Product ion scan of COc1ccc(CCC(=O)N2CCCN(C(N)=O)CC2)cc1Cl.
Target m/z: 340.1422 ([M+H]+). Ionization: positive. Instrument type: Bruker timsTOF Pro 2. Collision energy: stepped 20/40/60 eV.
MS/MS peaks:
strong (>30%): 101.108 [C5H13N2+] 155.027 [C8H8ClO+] 127.087 [C6H11N2O+] 323.116 [C16H20ClN2O3+]
medium (5-30%): 297.136 [C15H22ClN2O2+] 340.143 [C16H23ClN3O3+] 144.114 [C6H14N3O+] 99.056 [C4H7N2O+] 99.093 [C5H11N2+] 77.039 [C6H5+] 105.035 [C7H5O+] 84.081 [C5H10N+] 195.021 [C10H8ClO2+]
weak (<5%): 254.095 [C13H17ClNO2+] 169.043 [C9H10ClO+] 73.076 [C3H9N2+]
